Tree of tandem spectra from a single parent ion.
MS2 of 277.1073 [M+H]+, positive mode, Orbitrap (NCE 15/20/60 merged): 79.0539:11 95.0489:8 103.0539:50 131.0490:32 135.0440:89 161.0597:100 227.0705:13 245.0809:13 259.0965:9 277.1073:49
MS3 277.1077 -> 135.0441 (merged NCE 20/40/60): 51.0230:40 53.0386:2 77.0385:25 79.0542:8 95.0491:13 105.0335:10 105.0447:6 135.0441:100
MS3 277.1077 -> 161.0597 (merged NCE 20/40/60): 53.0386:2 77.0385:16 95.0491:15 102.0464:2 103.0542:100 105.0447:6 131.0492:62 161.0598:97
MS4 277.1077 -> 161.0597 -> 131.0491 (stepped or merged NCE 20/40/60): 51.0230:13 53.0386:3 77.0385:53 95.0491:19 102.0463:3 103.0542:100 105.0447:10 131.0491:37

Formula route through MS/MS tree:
C15H17O5+ -(C7H10O3)-> C8H7O2+
C15H17O5+ -(C5H8O3)-> C10H9O2+ -(CH2O)-> C9H7O+
- Which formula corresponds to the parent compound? C15H16O5
- Where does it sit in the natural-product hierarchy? Shikimates and Phenylpropanoids > Styrylpyrones
- SMILES: COC1=CC(=O)OC(CCc2ccc3c(c2)OCO3)C1
- Compound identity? Dihydromethysticin
